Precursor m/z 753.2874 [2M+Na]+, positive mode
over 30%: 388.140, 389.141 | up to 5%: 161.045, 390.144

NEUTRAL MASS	365.1488
FORMULA	C19H19N5O3
INSTRUMENT	Bruker timsTOF Pro 2
COLLISION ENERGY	40 eV
CCS	259.2
